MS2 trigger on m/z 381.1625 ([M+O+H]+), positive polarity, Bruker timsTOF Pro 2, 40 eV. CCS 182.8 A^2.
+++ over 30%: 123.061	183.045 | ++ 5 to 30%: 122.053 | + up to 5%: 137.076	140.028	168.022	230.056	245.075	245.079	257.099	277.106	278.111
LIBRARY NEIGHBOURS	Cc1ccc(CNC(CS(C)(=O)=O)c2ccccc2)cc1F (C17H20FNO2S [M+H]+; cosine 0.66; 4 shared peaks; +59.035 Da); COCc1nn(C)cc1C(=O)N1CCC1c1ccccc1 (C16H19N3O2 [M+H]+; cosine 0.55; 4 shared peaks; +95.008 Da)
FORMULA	C19H22F2N2O3
FRAGMENTS	183.045 C9H8FO3+; 123.061 C8H8F+
GROUPS	amide; methoxy; tertiary amine; benzene ring; aryl fluoride
SMILES	COc1ccc(F)c(C(=O)NCc2ccc(F)c(CN(C)C)c2)c1OC
